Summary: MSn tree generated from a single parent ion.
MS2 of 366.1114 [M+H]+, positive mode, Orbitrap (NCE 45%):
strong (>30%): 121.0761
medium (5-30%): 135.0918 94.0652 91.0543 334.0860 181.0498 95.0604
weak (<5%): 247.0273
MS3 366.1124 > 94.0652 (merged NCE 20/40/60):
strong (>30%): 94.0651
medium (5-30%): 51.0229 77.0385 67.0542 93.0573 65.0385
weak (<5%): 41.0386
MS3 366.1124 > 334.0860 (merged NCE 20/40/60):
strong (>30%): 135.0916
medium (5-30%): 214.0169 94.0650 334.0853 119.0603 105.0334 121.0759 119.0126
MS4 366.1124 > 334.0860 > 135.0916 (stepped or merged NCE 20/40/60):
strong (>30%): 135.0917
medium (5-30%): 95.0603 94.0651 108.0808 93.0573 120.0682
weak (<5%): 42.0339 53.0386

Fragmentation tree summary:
C16H20N3O5S+ -(C10H12N2O5S)-> C6H8N+
C16H20N3O5S+ -(CH4O)-> C15H16N3O4S+
1. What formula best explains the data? C16H19N3O5S
2. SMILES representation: COC(=O)c1ccc(OC)c(S(=O)(=O)NC2CCn3nccc3C2)c1
